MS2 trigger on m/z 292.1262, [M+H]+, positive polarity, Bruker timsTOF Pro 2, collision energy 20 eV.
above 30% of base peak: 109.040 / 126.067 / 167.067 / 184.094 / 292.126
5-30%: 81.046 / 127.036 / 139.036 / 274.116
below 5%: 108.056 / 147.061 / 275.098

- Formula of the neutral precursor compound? C15H15F2N3O
- Predicted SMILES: O=C(Cc1ccn[nH]1)NCC1(c2ccc(F)cc2F)CC1
